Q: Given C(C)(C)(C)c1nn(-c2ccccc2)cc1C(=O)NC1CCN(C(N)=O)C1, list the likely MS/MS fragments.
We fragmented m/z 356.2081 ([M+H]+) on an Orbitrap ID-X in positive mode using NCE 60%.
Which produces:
57.0698 | 0.13 [C4H9+] / 157.0759 | 0.06 / 171.0554 | 0.07 [C10H7N2O+] / 184.0996 | 0.16 [C12H12N2+] / 185.0710 | 0.23 / 209.1075 | 0.16 [C14H13N2+] / 212.0945 | 0.07 [C13H12N2O+] / 227.1181 | 1.00 [C14H15N2O+]
